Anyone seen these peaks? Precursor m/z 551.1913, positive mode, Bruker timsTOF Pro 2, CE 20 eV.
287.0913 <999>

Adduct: [2M+Na]+
Neutral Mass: 264.1011
Formula: C15H12N4O
